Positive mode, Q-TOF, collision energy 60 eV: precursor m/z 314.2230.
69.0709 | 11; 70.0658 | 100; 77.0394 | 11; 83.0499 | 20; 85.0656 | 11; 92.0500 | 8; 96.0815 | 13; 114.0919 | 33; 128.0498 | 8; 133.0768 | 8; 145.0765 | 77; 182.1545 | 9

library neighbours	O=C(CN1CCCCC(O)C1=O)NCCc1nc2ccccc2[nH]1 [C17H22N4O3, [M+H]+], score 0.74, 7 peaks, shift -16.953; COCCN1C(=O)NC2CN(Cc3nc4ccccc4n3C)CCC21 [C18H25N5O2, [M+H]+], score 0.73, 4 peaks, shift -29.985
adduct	[M+H]+
neutral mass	313.2154
formula	C19H27N3O
precursor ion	C19H28N3O+
fragments	145.0765 C9H9N2+; 114.0919 C6H12NO+; 70.0658 C4H8N+
diagnostic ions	77.0394 = phenyl
smiles	Cn1c(CN(CC2CCCO2)C2CCCC2)nc2ccccc21
